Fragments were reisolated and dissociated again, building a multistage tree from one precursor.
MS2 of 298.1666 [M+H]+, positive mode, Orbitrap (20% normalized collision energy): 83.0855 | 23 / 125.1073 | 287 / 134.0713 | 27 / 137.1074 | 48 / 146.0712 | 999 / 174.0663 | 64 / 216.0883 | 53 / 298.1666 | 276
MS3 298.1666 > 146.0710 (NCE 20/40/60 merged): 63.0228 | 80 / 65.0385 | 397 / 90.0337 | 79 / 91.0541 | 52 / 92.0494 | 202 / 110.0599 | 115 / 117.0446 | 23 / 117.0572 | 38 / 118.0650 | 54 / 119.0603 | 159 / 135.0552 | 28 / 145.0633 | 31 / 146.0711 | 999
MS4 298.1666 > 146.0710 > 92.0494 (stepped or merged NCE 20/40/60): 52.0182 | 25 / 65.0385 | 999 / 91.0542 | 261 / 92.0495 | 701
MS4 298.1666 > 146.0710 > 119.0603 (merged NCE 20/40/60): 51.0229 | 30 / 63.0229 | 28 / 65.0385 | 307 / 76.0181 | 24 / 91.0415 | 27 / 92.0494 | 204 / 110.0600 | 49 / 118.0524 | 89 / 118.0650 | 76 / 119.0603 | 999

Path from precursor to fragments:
C16H20N5O+ -(C8H12N2O)-> C8H8N3+ -(C2H2N2)-> C6H6N+
C16H20N5O+ -(C8H12N2O)-> C8H8N3+ -(CHN)-> C7H7N2+
{"formula": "C16H19N5O", "smiles": "Cc1cnc2c(cnn2Cc2nc(C3CCCCC3)no2)c1"}
